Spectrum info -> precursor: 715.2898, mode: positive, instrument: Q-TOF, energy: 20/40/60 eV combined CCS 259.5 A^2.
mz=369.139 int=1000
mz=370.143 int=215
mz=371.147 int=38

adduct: [2M+Na]+
neutral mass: 346.1504
formula: C16H21F3N2O3
precursor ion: C32H42F6N4NaO6+
